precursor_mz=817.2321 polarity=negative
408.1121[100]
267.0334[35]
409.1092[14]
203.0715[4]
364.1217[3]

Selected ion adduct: [2M-H]-. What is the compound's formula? C19H23NO7S. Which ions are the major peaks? 408.1121 C19H22NO7S-, 267.0334 C12H11O5S-, 203.0715 C12H11O3-. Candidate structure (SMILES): CCOC(=O)c1oc2ccc(S(=O)(=O)N3CCCCCC3C(=O)O)cc2c1C. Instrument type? Bruker timsTOF Pro 2. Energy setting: 20/40/60 eV combined. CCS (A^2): 265.4.
